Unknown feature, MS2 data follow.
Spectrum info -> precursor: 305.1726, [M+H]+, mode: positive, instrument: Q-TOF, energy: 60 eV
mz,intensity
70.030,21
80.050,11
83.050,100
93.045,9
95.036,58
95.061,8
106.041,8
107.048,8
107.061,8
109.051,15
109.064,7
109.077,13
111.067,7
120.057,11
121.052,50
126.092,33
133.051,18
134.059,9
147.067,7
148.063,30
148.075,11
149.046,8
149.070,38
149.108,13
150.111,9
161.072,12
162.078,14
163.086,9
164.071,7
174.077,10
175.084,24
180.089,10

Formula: C14H20N6O2
Smiles: COCc1cc(N2CCNC(=O)C2C(C)C)n2ncnc2n1
Name: 4-[5-(methoxymethyl)-[1,2,4]triazolo[1,5-a]pyrimidin-7-yl]-3-(propan-2-yl)piperazin-2-one
